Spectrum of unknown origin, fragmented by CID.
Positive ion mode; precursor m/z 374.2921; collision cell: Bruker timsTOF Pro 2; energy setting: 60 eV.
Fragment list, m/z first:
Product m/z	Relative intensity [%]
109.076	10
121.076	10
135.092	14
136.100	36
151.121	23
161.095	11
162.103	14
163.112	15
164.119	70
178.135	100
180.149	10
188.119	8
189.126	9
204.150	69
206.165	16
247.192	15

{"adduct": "[M+H]+", "formula": "C21H35N5O", "smiles": "Cc1cc(N2CCN(C(C)C(=O)N3CCC(C)CC3)CC2)nc(C(C)C)n1"}
